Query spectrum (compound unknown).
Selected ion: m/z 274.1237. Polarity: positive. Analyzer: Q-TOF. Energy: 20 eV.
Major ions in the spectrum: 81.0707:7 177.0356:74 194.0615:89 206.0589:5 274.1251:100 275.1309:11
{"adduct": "[M+H-NH3]+", "formula": "C16H19FN2O2", "smiles": "Cc1ccc(F)c2oc(C(=O)NC3(CN)CCCC3)cc12"}
